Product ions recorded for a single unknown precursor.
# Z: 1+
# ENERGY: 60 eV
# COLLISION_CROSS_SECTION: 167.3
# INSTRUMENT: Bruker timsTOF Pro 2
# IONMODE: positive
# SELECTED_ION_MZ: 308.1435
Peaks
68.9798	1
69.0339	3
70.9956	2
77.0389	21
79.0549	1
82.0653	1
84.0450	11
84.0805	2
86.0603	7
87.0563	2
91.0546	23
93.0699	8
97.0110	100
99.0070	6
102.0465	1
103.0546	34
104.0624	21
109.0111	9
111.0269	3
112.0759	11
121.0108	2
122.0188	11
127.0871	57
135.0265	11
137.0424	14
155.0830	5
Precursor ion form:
[M+H]+
Which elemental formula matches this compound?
C15H21N3O2S
Proposed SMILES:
CC1(C)NC(=O)N(CCN2CCCC2c2ccsc2)C1=O
